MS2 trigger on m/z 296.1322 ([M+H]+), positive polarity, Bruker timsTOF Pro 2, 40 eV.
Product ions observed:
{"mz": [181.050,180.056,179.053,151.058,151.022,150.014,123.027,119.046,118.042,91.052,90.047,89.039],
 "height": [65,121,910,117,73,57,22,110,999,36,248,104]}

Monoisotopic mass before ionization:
295.1242
What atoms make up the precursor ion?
C15H22NO3S+
Which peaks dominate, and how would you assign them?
179.053 C10H11OS+; 151.058 C9H11S+; 118.042 C8H6O+; 90.047 C7H6+; 89.039 C7H5+
Composition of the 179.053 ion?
C10H11OS+
Determine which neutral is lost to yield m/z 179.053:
C5H11NO2
Which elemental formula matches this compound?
C15H21NO3S
Hydrogen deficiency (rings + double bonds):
6
Substructure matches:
carboxylic acid; amide; thioether; benzene ring
Q: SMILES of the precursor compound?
CCSCc1ccc(C(=O)NCC(C)(C)C(=O)O)cc1
